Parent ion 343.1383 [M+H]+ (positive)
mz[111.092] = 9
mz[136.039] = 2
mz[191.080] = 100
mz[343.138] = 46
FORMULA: C15H17F3N4O2
PRECURSOR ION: C15H18F3N4O2+
FRAGMENTS: 191.080 C8H10F3N2+, 111.092 C6H11N2+
SMILES: Cc1nn(C)c(C)c1C(NC(=O)c1ncoc1C1CC1)C(F)(F)F
NAME: 5-cyclopropyl-N-[2,2,2-trifluoro-1-(1,3,5-trimethyl-1H-pyrazol-4-yl)ethyl]-1,3-oxazole-4-carboxamide
INSTRUMENT: Bruker timsTOF Pro 2
COLLISION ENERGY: 20 eV
CCS: 179.2
